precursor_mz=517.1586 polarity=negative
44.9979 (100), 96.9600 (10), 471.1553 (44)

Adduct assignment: [M+HCOO]-. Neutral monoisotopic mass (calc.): 472.1603. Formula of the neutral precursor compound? C23H28N4O3S2. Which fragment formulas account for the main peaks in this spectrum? 471.1553 C23H27N4O3S2-; 96.9600 HO4S-. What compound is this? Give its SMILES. Cc1ccc(-n2nc(C)c(S(=O)(=O)N3CCC(C(=O)NCc4cccs4)CC3)c2C)cc1. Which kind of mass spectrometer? Orbitrap ID-X. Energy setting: NCE 20%.
